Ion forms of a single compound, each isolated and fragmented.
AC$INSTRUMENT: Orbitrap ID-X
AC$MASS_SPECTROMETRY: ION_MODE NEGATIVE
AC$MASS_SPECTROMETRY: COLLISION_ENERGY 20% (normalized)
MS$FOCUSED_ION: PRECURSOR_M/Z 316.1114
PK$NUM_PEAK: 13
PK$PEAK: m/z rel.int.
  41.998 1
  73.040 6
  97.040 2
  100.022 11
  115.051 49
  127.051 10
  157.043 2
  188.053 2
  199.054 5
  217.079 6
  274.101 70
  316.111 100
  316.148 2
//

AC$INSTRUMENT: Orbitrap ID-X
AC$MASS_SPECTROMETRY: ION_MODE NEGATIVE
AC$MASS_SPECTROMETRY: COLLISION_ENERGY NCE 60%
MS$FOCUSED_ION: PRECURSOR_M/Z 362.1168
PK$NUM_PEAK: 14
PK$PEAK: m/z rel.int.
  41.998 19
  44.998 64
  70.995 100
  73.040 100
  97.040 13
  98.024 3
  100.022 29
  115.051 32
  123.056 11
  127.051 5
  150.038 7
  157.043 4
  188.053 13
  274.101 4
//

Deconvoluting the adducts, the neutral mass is 317.1187 from 316.1114 as [M-H]-; 317.1186 from 362.1168 as [M+HCOO]-.
- Formula: C16H19N3O2S
- Peak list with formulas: from the [M+HCOO]- precursor, 188.053 C11H10NS-, 115.051 C4H7N2O2-, 100.022 C4H6NS-, 73.040 C2H5N2O-, 41.998 CNO-
- Can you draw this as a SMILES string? CC(=O)NCC(=O)NCc1sc(-c2ccccc2C)nc1C
